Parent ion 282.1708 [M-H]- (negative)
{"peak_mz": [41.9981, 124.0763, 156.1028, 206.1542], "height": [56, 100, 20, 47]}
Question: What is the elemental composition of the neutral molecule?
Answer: C15H25NO4
Question: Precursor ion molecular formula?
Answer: C15H24NO4-
Question: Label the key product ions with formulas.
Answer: 206.1542 C13H20NO-; 156.1028 C8H14NO2-; 124.0763 C7H10NO-; 41.9981 CNO-
Question: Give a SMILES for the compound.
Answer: COC1(C(=O)NC2CCC(C(=O)O)CC2)CCCCC1
Question: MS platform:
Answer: Orbitrap ID-X
Question: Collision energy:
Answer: NCE 60%
